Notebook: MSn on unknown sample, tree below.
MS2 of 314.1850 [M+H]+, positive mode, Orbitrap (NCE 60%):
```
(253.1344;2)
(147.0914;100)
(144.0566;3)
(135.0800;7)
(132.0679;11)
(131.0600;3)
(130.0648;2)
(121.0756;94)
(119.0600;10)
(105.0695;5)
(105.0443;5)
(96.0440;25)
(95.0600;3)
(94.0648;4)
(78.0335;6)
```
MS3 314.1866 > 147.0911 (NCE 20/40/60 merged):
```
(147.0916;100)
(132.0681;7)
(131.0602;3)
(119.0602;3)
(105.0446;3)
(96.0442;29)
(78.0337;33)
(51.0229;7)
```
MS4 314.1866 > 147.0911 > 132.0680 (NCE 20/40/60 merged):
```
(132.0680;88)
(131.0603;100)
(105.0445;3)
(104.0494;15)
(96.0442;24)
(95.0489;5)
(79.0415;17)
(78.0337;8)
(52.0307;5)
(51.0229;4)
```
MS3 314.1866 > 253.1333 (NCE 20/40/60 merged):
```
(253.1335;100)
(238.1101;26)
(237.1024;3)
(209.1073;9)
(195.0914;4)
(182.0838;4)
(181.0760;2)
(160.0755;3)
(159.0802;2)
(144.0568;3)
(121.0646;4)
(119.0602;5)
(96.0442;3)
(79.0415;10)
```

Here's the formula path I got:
C18H24N3O2+ -(C9H13NO2)-> C9H11N2+ -(CH3)-> C8H8N2+
C18H24N3O2+ -(C2H7NO)-> C16H17N2O+
So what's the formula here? C18H23N3O2
Molecular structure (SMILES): COc1ccc(C(O)CN2CCN(c3ccccn3)CC2)cc1
Structure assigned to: 1-(4-METHOXYPHENYL)-2-[4-(PYRIDIN-2-YL)PIPERAZIN-1-YL]ETHAN-1-OL
